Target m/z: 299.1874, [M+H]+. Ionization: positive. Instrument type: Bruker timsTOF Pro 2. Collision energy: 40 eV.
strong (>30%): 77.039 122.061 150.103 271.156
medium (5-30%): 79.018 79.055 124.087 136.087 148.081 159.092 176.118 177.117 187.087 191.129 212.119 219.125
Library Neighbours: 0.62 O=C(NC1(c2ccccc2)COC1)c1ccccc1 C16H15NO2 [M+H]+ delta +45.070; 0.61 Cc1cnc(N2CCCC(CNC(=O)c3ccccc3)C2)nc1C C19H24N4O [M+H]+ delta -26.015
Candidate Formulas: C9H24ClFN8 (+1.6 ppm), C17H22N4O (+2.6 ppm), C15H27N2O2P (-3.0 ppm), C13H27FO6 (+3.2 ppm), C12H28FN2O3P (-6.8 ppm); 17 CHNOPSFCl formulas within 10 ppm
Formula: C17H22N4O
Smiles: O=C(N1CCN(c2nc(C)cc(C)n2)CC1)C1(C#C)CCC1
Name: 2-[4-(1-ethynylcyclobutanecarbonyl)piperazin-1-yl]-4,6-dimethylpyrimidine
